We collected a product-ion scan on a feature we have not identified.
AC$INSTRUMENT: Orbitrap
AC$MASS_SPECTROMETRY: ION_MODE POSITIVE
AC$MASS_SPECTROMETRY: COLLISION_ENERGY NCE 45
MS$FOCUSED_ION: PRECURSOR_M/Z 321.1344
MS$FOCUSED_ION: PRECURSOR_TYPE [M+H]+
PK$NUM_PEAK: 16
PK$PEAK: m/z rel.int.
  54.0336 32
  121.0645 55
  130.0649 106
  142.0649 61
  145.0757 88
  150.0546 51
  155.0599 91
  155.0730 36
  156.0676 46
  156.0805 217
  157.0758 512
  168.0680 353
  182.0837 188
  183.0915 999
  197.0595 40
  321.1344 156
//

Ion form [M+H]+; neutral M computed as 321.1344 - 1.0073 = 320.1271.
Even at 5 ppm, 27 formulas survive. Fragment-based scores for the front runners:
C18H16N4O2 -0.6 ppm, 98%
C9H18FN8O2P -1.0 ppm, 100%
C15H17FN4O3 -4.2 ppm, 98%
Fragment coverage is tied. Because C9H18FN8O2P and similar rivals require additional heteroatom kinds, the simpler C18H16N4O2 is chosen (-0.6 ppm; RDBE 13).
Assign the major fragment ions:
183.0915 C12H11N2+, loss of C6H6N2O2
182.0837 C12H10N2+, loss of C6H7N2O2
168.0680 C11H8N2+, loss of C7H9N2O2
157.0758 C10H9N2+, loss of C8H8N2O2
156.0805 C11H10N+, loss of C7H7N3O2
155.0599 C10H7N2+, loss of C8H10N2O2
145.0757 C9H9N2+, loss of C9H8N2O2
142.0649 C10H8N+, loss of C8H9N3O2
130.0649 C9H8N+, loss of C9H9N3O2
Record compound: 4-{[1-(quinolin-4-yl)azetidin-3-yl]oxy}pyridine-2-carboxamide [C18H16N4O2] NC(=O)c1cc(OC2CN(c3ccnc4ccccc34)C2)ccn1
